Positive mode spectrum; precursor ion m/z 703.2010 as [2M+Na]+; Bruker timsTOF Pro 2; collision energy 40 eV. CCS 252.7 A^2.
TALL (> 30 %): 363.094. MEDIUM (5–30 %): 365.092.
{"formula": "C19H17FN2OS"}
